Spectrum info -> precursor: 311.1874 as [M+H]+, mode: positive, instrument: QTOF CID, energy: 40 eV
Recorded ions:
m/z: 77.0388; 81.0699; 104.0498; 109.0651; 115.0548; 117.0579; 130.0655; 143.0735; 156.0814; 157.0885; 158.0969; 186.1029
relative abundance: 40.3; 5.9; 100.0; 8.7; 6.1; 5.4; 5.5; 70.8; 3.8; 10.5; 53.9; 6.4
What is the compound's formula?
C18H22N4O
Propose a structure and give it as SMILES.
CC(C)(NC(=O)C1C2CCCC21)c1cn(-c2ccccc2)nn1
